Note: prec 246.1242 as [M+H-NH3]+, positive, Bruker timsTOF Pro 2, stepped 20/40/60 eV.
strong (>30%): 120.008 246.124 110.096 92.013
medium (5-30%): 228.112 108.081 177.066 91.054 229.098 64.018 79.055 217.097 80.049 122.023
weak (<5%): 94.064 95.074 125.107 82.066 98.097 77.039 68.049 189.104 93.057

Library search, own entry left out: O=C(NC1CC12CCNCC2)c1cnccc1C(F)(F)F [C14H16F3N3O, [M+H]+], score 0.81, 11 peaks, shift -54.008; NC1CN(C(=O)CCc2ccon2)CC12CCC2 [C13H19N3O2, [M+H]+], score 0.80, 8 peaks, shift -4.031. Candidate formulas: C13H18N4O2 (+1.9 ppm), C11H23N2O3P (-4.4 ppm), C8H19ClN8 (+5.2 ppm); 8 CHNOPSFCl formulas within 10 ppm. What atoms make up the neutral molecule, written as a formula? C13H18N4O2. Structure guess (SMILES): NC(=O)c1ccc(C(=O)NC2(C3CCNC3)CC2)[nH]1.
